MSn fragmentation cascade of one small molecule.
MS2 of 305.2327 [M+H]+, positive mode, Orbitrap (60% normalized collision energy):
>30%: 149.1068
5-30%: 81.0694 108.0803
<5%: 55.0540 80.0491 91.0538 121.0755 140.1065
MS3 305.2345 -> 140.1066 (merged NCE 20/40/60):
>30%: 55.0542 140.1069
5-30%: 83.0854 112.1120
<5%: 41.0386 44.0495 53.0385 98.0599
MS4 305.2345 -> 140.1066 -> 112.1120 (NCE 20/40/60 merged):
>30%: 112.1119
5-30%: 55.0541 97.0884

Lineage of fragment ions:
C17H29N4O+ -(C9H15N3)-> C8H14NO+ -(CO)-> C7H14N+
1. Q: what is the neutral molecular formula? C17H28N4O
2. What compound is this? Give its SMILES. Cc1nc(CNC(=O)C2CCN(C)C(C)C2)c2n1CCCC2
